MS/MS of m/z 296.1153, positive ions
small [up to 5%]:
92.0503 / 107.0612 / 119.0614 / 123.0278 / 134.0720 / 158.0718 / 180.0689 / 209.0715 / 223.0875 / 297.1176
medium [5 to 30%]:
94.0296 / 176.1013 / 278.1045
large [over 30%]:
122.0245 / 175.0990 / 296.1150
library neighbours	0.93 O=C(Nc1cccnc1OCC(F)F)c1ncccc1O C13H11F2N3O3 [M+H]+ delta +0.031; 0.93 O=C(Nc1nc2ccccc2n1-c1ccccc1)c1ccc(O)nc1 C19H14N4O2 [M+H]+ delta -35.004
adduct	[M+H]+
formula	C15H13N5O2
smiles	Cc1nc(-c2cccc(NC(=O)c3cccnc3O)c2)n[nH]1
instrument	Bruker timsTOF Pro 2
collision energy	20/40/60 eV combined
ccs	173.0
